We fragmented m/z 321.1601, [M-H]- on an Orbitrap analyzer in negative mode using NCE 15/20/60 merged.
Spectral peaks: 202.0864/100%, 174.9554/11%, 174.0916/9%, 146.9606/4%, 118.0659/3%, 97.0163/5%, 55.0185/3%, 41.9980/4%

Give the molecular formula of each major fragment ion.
202.0864 C12H12NO2-; 174.0916 C11H12NO-; 118.0659 C8H8N-; 97.0163 C4H3NO2-; 55.0185 C3H3O-; 41.9980 CNO-
Give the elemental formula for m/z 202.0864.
C12H12NO2-
Q: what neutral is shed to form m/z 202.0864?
C8H9N
Formula:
C20H22N2O2
Annotated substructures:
amide; lactam; benzene ring
Assigned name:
1-(4-methylphenyl)-5-oxo-N-(1-phenylethyl)pyrrolidine-3-carboxamide
Propose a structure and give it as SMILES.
Cc1ccc(N2CC(C(=O)NC(C)c3ccccc3)CC2=O)cc1
